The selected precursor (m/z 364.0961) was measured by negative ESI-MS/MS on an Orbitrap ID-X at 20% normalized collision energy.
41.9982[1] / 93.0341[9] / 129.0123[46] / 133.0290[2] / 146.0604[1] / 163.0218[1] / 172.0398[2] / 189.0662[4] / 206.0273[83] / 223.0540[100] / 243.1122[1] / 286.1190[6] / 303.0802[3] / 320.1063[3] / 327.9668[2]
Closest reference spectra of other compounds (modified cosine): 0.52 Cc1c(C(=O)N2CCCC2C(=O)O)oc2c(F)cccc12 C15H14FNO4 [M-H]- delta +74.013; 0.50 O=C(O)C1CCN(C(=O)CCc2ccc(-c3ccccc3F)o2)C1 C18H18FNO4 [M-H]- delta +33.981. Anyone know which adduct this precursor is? [M-H]-. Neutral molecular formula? C16H19N3O5S. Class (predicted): Lactams / Beta lactams. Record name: amoxicillin. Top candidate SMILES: CC1(C)SC2C(NC(=O)C(N)c3ccc(O)cc3)C(=O)N2C1C(=O)O. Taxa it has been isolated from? Podophyllum peltatum, Arundo donax.
